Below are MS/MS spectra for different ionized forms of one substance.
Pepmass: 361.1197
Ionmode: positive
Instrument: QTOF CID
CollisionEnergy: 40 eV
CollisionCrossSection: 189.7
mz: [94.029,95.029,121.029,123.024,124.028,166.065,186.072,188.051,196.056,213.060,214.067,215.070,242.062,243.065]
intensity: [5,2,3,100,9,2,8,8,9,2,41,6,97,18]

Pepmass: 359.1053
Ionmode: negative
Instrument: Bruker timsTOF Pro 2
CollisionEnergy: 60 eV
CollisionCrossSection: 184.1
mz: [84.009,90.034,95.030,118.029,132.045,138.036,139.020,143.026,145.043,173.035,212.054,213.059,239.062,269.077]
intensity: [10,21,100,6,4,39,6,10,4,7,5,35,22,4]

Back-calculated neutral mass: 360.1124 from 361.1197 as [M+H]+, 360.1126 from 359.1053 as [M-H]-.
Question: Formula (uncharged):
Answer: C18H17FN2O5
Question: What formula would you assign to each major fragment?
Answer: from the [M-H]- precursor, 239.062 C14H8FN2O-; 138.036 C7H5FNO-; 95.030 C6H4F-; 90.034 C6H4N-; 84.009 C3H2NO2-
Question: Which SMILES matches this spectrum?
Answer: c1(F)ccc(C(=O)Nc2cccc(C(=O)NCC(O)C(=O)OC)c2)cc1
